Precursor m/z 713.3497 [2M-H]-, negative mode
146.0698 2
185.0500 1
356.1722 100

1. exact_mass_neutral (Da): 357.1801
2. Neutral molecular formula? C18H23N5O3
3. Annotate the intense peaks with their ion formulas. 356.1722 C18H22N5O3-
4. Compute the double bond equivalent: 10
5. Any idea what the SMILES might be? c1(C(=O)NC2CCC(=O)NC2C2CCCO2)cnc2cc(C)nn2c1C
6. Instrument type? Bruker timsTOF Pro 2
7. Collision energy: 40 eV
8. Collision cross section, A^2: 261.1
